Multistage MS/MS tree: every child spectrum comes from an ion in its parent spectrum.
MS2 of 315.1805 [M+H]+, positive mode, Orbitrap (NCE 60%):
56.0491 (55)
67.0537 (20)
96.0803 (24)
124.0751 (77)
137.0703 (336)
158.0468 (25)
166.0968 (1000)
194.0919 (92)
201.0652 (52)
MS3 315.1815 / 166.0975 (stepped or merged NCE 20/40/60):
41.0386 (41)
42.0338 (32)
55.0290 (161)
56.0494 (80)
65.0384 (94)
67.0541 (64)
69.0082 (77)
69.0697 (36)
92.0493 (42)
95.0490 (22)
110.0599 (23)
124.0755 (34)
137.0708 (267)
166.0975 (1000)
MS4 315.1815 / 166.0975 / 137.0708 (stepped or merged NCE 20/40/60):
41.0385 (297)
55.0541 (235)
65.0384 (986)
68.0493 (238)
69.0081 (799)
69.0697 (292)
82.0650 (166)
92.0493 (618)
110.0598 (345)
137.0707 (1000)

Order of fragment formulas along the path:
C17H23N4O2+, minus C9H11NO gives C8H12N3O+, minus CH3N gives C7H9N2O+
- Molecular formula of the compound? C17H22N4O2
- Inferred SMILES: CCc1nc(N)n(CC(=O)Nc2cccc(C)c2C)c(=O)c1C
